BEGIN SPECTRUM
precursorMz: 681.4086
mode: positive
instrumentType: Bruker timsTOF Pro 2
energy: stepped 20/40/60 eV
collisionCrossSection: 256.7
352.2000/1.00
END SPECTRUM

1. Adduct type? [2M+Na]+
2. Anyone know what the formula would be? C19H27N3O2
3. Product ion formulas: 352.2000 C19H27N3NaO2+
